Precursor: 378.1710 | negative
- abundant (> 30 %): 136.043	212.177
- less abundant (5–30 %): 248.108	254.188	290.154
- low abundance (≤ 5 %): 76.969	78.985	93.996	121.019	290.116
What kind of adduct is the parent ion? [M+HCOO]-. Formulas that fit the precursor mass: C14H27N3O4S (+1.7 ppm), C17H23F4NO (+3.7 ppm), C10H23N9O2S (+9.8 ppm); 32 CHNOPSFCl formulas within 10 ppm. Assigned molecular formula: C14H27N3O4S. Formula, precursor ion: C15H28N3O6S-. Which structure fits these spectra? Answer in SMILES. CC(=O)N1CCCC1C(=O)NCCCN(C(C)C)S(C)(=O)=O. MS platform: Bruker timsTOF Pro 2. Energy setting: 40 eV. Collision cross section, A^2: 188.5.
